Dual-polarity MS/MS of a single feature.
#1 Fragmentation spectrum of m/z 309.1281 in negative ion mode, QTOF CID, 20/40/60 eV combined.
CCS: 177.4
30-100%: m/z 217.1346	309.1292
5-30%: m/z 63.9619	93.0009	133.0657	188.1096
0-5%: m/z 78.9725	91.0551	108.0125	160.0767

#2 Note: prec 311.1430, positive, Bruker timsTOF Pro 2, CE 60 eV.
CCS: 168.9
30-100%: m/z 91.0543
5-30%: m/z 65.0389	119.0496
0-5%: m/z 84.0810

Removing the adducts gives 310.1354 from 309.1281 as [M-H]-; 310.1357 from 311.1430 as [M+H]+.
What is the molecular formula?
C15H22N2O3S
Fragmentation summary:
from the [M-H]- precursor, 217.1346 C13H17N2O-, 188.1096 C12H14NO-, 133.0657 C9H9O-, 93.0009 C2H5O2S-, 63.9619 O2S-
Compound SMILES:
CCS(=O)(=O)N1CCC(NC(=O)c2cccc(C)c2)CC1
